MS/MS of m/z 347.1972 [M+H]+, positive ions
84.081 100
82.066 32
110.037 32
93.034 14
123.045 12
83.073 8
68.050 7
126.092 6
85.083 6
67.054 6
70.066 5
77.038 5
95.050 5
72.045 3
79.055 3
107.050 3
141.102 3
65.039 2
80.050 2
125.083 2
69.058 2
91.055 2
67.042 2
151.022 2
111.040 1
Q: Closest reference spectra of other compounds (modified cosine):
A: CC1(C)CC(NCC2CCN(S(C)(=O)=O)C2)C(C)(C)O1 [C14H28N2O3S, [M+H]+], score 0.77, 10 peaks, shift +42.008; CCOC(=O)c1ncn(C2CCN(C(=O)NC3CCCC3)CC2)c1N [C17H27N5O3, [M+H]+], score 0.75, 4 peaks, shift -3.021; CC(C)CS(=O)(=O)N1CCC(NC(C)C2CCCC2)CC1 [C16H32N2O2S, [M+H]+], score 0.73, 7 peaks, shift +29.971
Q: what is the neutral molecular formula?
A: C19H26N2O4
Q: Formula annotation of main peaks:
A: 110.037 C6H6O2+, 84.081 C5H10N+, 82.066 C5H8N+
Q: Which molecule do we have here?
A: N-(1-acetylpiperidin-4-yl)-2-[4-(cyclopropylmethoxy)phenoxy]acetamide
Q: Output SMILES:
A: CC(=O)N1CCC(NC(=O)COc2ccc(OCC3CC3)cc2)CC1
Q: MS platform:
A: Bruker timsTOF Pro 2
Q: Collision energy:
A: 60 eV
Q: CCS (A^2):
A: 180.4
